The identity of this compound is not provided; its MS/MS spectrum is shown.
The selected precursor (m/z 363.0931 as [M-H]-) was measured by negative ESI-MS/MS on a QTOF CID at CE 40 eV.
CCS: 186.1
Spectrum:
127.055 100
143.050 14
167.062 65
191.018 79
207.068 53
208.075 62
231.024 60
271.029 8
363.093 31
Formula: C19H16N4O2S
Groups: aniline nitrogen; sulfonamide; benzene ring
Name: N-(4-benzyl-4H-1,2,4-triazol-3-yl)naphthalene-1-sulfonamide
Smiles: c1ccc2ccccc2c1S(=O)(=O)Nc1nncn1Cc1ccccc1
